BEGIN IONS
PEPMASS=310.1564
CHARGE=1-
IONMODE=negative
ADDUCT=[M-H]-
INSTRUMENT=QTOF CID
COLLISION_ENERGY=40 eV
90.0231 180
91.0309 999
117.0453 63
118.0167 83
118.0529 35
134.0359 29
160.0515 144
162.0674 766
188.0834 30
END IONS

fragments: 162.0674 C8H8N3O-; 160.0515 C8H6N3O-; 118.0167 C6H2N2O-; 91.0309 C5H3N2-; 90.0231 C5H2N2-
formula: C18H21N3O2
rdbe: 10
groups: amide; methoxy; nitrile; benzene ring
smiles: CCN(C(=O)c1cc(C#N)c[nH]1)C(C)Cc1ccc(OC)cc1
